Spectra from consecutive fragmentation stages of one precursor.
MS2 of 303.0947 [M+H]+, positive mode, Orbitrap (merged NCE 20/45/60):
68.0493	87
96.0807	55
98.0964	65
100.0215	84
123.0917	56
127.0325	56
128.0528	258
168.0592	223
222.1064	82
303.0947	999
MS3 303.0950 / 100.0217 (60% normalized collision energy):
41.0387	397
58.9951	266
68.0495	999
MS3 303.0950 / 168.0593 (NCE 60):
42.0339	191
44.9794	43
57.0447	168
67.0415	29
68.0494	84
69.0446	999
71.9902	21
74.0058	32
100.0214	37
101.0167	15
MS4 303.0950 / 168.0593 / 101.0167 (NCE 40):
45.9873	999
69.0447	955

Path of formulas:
C11H19N4O2S2+, minus C7H13N3O2S gives C4H6NS+
C11H19N4O2S2+, minus C4H9NO2S gives C7H10N3S+, minus C4H5N gives C3H5N2S+
1. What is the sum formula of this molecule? C11H18N4O2S2
2. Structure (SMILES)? NS(=O)(=O)CC1CCCN(c2nc(C3CC3)ns2)C1
3. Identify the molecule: [1-(3-cyclopropyl-1,2,4-thiadiazol-5-yl)piperidin-3-yl]methanesulfonamide
